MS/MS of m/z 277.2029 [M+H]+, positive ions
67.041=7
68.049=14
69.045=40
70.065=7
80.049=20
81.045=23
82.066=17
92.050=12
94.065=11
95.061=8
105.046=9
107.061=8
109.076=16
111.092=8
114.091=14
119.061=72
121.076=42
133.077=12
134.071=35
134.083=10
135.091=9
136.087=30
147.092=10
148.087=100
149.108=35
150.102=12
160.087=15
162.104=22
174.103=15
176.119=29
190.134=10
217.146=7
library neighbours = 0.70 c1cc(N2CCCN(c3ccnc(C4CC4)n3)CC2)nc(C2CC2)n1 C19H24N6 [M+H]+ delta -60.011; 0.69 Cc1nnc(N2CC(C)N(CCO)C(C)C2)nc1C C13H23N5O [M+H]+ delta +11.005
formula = C15H24N4O
precursor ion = C15H25N4O+
smiles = CC1CN(c2ccnc(C3CC3)n2)CC(C)N1CCO
instrument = Bruker timsTOF Pro 2
collision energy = 60 eV
ccs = 168.4
